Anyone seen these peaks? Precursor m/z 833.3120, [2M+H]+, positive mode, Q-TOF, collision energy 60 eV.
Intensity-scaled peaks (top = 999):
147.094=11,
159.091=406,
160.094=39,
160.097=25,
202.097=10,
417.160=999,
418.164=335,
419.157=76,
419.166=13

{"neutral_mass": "416.1518", "formula": "C20H24N4O4S", "fragments": "159.091 C10H11N2+", "smiles": "CCn1c(CNC(=O)c2cc(S(=O)(=O)N3CCCC3)c(C)o2)nc2ccccc21"}
